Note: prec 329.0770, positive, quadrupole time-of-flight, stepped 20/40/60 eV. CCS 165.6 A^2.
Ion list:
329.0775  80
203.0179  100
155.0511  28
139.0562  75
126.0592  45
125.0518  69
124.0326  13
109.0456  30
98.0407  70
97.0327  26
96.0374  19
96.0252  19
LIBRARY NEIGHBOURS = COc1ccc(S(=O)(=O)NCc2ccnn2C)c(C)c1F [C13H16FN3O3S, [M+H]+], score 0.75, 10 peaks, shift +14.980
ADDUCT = [M+H]+
FORMULA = C14H14F2N2O3S
FRAGMENTS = 203.0179 C8H8FO3S+; 96.0374 C6H5F+
GROUPS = methoxy; sulfonamide; benzene ring; pyridine; aryl fluoride
NAME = 3-fluoro-N-(3-fluoropyridin-2-yl)-4-methoxy-N,2-dimethylbenzene-1-sulfonamide
SMILES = COc1ccc(S(=O)(=O)N(C)c2ncccc2F)c(C)c1F
